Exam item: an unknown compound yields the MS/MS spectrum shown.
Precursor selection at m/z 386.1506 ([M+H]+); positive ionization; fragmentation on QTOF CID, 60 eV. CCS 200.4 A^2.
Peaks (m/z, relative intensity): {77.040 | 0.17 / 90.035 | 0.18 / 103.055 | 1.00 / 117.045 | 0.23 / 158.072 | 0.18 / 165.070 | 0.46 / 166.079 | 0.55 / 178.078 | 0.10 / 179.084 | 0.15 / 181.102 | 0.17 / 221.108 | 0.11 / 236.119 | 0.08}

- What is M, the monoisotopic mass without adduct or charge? 385.1426
- Formula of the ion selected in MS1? C23H20N3O3+
- Exercise: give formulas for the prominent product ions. 166.079 C13H10+; 165.070 C13H9+; 117.045 C7H5N2+; 103.055 C8H7+; 90.035 C6H4N+
- Which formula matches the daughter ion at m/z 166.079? C13H10+
- Fragment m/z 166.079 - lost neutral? C10H10N3O3
- Any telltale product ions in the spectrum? 77.040 = phenyl
- From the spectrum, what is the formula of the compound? C23H19N3O3
- Degree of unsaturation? 16
- Which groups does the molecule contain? amide, benzene ring
- Annotation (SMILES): C(C)(C(=O)Nc1cccc(-c2noc(=O)[nH]2)c1)(c1ccccc1)c1ccccc1
- Name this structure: N-[3-(5-oxo-4,5-dihydro-1,2,4-oxadiazol-3-yl)phenyl]-2,2-diphenylpropanamide
